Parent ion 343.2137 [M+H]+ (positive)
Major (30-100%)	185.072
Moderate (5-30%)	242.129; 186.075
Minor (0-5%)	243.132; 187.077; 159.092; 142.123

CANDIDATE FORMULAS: C12H26N10S (+0.5 ppm), C19H26N4O2 (+2.5 ppm), C14H24F2N8 (-8.1 ppm), C17H25F3N4 (+9.6 ppm); 33 CHNOPSFCl formulas within 10 ppm
FORMULA: C19H26N4O2
FRAGMENTS: 242.129 C14H16N3O+, 185.072 C11H9N2O+
SMILES: CC(CNC(=O)c1cnn(C)c1-c1ccccc1)N1CCOCC1C
INSTRUMENT: Bruker timsTOF Pro 2
COLLISION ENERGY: 40 eV
CCS: 183.5
